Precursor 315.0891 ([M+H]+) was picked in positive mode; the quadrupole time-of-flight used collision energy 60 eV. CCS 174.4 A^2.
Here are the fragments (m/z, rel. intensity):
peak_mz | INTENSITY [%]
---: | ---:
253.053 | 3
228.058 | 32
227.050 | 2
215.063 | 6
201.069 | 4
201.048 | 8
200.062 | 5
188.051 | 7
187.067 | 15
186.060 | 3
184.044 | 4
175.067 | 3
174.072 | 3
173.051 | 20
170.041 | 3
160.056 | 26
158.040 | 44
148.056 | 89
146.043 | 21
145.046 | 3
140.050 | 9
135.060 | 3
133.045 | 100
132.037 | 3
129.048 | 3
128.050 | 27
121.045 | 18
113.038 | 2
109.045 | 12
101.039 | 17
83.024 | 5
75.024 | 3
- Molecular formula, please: C15H11FN4O3
- What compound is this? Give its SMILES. c12nc(O)c(C=Cc3ccc(F)cc3)nc1c(=O)[nH]c(=O)n2C
- Name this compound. 6-[2-(4-fluorophenyl)ethenyl]-7-hydroxy-1-methyl-1,2,3,4-tetrahydropteridine-2,4-dione
